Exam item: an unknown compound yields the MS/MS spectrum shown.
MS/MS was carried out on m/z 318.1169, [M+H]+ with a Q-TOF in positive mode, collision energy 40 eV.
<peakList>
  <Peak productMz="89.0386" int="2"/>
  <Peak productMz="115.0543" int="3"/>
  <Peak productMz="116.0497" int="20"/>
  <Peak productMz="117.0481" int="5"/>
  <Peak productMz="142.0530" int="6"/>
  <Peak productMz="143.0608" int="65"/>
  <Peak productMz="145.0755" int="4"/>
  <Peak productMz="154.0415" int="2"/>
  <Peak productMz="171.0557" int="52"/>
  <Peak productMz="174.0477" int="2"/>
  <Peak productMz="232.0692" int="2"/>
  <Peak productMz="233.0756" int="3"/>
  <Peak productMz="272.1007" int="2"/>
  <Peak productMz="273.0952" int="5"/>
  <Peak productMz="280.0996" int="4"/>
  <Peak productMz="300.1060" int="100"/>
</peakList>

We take [M+H]+, so the intact neutral weighs 318.1169 - 1.0073 = 317.1096 Da.
45 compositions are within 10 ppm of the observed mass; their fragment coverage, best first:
C15H13F2N5O +2.5 ppm, 97%
C11H20N5O2PS +6.6 ppm, 81%
C13H18F2N3O2P -2.7 ppm, 80%
Fragment-based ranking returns C15H13F2N5O; error = +2.5 ppm, RDBE = 11.
Breaking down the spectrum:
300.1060 C15H12F2N5+, loss of water (H2O)
280.0996 C15H11FN5+, loss of FH3O
171.0557 C10H7N2O+, loss of C5H7F2N3
145.0755 C9H9N2+, loss of C6H5F2N3O
143.0608 C9H7N2+, loss of C6H7F2N3O
Portions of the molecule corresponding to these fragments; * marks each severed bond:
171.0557 *C(=O)c1cccc(-n2cccn2)c1
145.0755 *c1cccc(-n2cccn2)c1
143.0608 *c1cccc(-n2cccn2)c1
Our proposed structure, O=C(Nc1ccn(CC(F)F)n1)c1cccc(-n2cccn2)c1, matches the formula C15H13F2N5O.
